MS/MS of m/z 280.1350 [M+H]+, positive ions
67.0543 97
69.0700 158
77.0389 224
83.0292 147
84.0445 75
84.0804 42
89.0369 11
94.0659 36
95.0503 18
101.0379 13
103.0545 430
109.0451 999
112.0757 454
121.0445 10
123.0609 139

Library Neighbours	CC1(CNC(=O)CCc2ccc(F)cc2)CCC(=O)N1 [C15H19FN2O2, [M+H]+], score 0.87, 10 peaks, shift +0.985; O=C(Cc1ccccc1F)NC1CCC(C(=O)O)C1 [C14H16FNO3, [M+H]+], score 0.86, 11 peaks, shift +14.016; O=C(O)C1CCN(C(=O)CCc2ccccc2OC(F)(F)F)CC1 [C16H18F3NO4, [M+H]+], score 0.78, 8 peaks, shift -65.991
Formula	C15H18FNO3
Fragments	112.0757 C6H10NO+, 109.0451 C7H6F+, 103.0545 C8H7+, 77.0389 C6H5+, 69.0700 C5H9+
Smiles	C1(NC(=O)CCc2ccc(F)cc2)CCC(C(=O)O)C1
Instrument	Bruker timsTOF Pro 2
Collision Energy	60 eV
Ccs	162.8
